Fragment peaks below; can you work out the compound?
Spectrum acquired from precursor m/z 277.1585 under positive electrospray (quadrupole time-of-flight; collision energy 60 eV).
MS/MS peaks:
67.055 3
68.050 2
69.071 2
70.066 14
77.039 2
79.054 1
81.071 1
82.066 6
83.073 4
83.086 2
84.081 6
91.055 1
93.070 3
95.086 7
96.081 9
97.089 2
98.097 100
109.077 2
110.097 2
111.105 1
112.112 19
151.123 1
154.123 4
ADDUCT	[M+H]+
FORMULA	C12H24N2O3S
SMILES	CC1CCCNC1CNC(=O)CS(=O)(=O)C(C)C
